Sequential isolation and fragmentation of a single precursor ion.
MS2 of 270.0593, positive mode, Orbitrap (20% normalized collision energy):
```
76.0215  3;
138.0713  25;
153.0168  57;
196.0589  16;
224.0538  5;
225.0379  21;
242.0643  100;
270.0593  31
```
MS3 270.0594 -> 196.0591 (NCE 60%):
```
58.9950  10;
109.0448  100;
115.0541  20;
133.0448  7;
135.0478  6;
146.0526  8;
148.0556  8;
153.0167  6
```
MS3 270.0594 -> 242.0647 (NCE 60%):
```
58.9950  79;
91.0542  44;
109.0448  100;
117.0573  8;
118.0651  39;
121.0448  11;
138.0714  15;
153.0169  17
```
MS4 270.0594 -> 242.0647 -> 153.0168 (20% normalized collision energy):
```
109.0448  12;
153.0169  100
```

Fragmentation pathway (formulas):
C12H13FNO3S+ -(C2H2O3)-> C10H11FNS+
C12H13FNO3S+ -(CO)-> C11H13FNO2S+ -(C3H7NO2)-> C8H6FS+
Note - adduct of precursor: [M+H]+. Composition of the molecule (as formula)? C12H12FNO3S. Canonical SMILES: O=C(O)C1CSC(Cc2ccccc2F)C(=O)N1.
